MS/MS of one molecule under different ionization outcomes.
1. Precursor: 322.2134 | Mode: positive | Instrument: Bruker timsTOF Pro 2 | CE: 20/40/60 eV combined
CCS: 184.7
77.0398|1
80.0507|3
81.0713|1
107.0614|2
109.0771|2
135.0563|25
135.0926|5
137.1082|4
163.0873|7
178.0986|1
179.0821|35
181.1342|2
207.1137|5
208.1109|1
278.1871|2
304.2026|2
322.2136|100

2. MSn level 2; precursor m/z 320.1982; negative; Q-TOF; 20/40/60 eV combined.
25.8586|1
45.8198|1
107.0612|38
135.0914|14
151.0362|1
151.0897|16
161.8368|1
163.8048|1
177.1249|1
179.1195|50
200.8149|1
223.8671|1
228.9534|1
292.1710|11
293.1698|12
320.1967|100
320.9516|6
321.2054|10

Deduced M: 321.2061 from 322.2134 as [M+H]+, 321.2055 from 320.1982 as [M-H]-.
- Determine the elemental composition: C17H27N3O3
- Fragmentation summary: from the [M+H]+ precursor, 207.1137 C11H15N2O2+; 179.0821 C9H11N2O2+; 163.0873 C9H11N2O+; 135.0926 C8H11N2+; 135.0563 C7H7N2O+
- SMILES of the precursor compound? CCn1nc2c(c1C(=O)NCCC1CC(O)C1)CC(C)OC2C
